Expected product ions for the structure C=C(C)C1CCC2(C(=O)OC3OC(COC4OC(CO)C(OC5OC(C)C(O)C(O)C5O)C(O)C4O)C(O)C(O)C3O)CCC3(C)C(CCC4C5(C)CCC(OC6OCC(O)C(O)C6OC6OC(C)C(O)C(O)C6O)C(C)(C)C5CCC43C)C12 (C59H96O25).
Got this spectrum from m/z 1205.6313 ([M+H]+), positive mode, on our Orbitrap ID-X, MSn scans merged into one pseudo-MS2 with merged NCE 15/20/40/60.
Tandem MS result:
71.0490; I=35 [C4H7O+]
83.0490; I=37 [C5H7O+]
85.0283; I=57 [C4H5O2+]
111.0441; I=38 [C6H7O2+]
129.0546; I=79 [C6H9O3+]
147.0653; I=50 [C6H11O4+]
239.0917; I=36
273.0978; I=44 [C12H17O7+]
275.1136; I=24 [C12H19O7+]
279.1084; I=56 [C11H19O8+]
293.1242; I=100 [C12H21O8+]
309.1188; I=60 [C12H21O9+]
